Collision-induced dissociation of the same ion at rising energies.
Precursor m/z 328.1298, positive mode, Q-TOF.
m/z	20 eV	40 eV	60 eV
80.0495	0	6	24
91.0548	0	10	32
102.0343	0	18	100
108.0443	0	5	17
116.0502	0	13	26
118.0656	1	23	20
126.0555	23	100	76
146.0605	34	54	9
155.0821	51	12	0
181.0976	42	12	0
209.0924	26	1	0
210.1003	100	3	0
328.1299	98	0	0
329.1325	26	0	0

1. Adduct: [M+H]+
2. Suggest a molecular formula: C17H17N3O4
3. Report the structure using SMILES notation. CC(Oc1ccc(C#N)cc1)C(=O)N1CC(c2cc(CO)on2)C1
